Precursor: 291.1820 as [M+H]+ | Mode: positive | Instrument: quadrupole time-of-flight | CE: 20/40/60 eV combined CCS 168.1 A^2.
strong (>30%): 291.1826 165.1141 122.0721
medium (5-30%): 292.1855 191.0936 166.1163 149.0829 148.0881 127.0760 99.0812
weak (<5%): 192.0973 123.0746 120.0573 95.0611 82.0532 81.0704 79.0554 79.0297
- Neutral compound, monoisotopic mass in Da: 290.1743
- Give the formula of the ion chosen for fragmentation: C15H23N4O2+
- What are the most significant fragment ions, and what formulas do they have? 165.1141 C8H13N4+, 122.0721 C6H8N3+, 99.0812 C6H11O+
- What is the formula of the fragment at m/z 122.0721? C6H8N3+
- For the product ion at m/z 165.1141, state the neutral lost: C7H10O2
- Molecular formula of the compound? C15H22N4O2
- Index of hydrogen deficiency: 7
- Predicted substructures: amide, piperazine
- Structure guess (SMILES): CC1OCCCC1C(=O)N1CCN(c2cnccn2)CC1
